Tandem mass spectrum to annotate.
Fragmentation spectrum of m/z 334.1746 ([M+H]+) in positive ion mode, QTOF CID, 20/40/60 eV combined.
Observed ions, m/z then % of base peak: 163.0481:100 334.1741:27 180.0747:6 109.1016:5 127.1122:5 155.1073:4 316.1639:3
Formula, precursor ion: C15H23F3N3O2+. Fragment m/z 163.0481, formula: C6H6F3N2+. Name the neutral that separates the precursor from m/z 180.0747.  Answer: C9H14O2. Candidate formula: C15H22F3N3O2. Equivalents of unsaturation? 5. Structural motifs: amide, pyrazole, trifluoromethyl. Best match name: N-{[1-methyl-3-(trifluoromethyl)-1H-pyrazol-4-yl]methyl}-2-(propan-2-yl)oxane-3-carboxamide. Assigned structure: CC(C)C1OCCCC1C(=O)NCc1cn(C)nc1C(F)(F)F.
